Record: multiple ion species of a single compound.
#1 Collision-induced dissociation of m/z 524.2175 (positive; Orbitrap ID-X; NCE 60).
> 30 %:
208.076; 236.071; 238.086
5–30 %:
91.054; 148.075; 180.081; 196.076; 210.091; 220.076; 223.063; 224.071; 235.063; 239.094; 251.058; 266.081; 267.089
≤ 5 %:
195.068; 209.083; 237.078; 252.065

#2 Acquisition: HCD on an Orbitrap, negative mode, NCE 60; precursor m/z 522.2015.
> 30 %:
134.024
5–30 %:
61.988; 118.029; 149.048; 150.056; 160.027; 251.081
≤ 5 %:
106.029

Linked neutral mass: 523.2102 from 524.2175 as [M+H]+, 523.2088 from 522.2015 as [M-H]-
FORMULA	C31H29N3O5
FRAGMENTS	from the [M-H]- precursor, 251.081 C15H11N2O2-; 150.056 C8H8NO2-; 149.048 C8H7NO2-; 134.024 C7H4NO2-; 118.029 C7H4NO-
CLASS	Benzodiazines
SMILES	COc1ccc(C2Nc3cccc(O)c3C(=O)N2Cc2ccccc2)cc1COc1ccc(NC(C)=O)cc1
